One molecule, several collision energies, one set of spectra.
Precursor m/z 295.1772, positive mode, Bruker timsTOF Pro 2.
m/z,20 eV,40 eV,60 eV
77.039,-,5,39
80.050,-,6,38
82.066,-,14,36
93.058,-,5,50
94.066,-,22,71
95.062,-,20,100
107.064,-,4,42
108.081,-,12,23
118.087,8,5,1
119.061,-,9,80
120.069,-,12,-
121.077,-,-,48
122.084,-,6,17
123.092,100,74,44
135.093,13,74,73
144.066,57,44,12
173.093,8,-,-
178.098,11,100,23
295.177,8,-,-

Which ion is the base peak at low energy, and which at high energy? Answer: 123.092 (C7H11N2+) and 95.062 (C5H7N2+), respectively.
Question: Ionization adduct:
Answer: [M+H]+
Question: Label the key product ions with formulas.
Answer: 178.098 C9H12N3O+, 144.066 C6H10NO3+, 135.093 C8H11N2+, 123.092 C7H11N2+, 122.084 C7H10N2+, 121.077 C7H9N2+, 120.069 C7H8N2+, 119.061 C7H7N2+
Question: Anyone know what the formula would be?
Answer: C14H22N4O3
Question: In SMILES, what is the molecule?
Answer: Cn1ncc(C2CC2)c1CNC(=O)N1CC(O)CC1CO
